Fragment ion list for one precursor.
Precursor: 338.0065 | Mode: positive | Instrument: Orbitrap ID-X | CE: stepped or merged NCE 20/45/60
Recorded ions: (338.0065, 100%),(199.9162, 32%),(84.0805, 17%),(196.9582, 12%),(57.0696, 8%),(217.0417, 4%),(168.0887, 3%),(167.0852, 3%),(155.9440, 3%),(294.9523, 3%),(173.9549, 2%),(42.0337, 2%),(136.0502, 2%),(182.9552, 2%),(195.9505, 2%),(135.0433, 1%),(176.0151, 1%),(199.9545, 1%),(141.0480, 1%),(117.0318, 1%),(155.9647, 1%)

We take [M+H]+, so the intact neutral weighs 338.0065 - 1.0073 = 336.9992 Da.
Elemental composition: C12H12BrN5S, -1.4 ppm, RDBE 9.
Identify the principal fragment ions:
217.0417 C9H7N5S+, loss of C3H6Br
57.0696 C4H9+, loss of C8H4BrN5S; butyl cation
Observed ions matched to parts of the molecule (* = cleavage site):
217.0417 *Cc1nnc2sc(-c3cncc(*)c3)nn12
57.0696 *CC(C)C
Output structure c1c(Br)cncc1-c1nn2c(CC(C)C)nnc2s1, formula C12H12BrN5S.
